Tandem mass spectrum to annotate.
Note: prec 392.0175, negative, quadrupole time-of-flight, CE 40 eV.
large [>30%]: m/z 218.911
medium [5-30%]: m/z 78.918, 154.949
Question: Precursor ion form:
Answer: [M+HCOO]-
Question: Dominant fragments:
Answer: 218.911 C6H4BrO2S-, 154.949 C6H4Br-, 78.918 Br-
Question: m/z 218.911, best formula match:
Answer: C6H4BrO2S-
Question: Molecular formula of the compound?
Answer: C13H18BrNO3S
Question: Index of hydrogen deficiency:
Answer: 5
Question: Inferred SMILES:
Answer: CC(C)CNC(=O)CCS(=O)(=O)c1cccc(Br)c1
